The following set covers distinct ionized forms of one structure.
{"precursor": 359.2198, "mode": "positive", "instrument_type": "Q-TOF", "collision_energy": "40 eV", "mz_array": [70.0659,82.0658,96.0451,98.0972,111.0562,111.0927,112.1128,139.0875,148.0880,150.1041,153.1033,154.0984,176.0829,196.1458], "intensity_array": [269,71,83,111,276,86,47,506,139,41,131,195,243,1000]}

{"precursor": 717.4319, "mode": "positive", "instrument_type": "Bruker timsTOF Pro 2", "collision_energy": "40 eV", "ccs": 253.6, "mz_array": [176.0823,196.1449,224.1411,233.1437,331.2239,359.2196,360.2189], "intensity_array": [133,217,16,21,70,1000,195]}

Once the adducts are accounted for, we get 358.2125 from 359.2198 as [M+H]+, 358.2123 from 717.4319 as [2M+H]+.
FORMULA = C18H26N6O2
FRAGMENTS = from the [M+H]+ precursor, 196.1458 C10H18N3O+; 176.0829 C9H10N3O+; 139.0875 C7H11N2O+; 111.0562 C5H7N2O+; 70.0659 C4H8N+
SMILES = Cc1c(-c2cc(CN3CCC4C(C3)NC(=O)N4C(C)C)on2)cnn1C
